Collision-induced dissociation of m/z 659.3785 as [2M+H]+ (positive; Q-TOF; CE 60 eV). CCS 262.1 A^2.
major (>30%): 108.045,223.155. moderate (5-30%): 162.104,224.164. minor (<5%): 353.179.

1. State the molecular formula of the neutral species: C17H23N5O2
2. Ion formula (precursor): C34H47N10O4+
3. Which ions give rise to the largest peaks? 223.155 C11H19N4O+, 162.104 C9H12N3+, 108.045 C6H6NO+
4. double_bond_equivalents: 9
5. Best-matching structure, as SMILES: COCc1n[nH]c(C2CN(C(=O)c3cc[nH]c3C)CC2C2CC2)n1
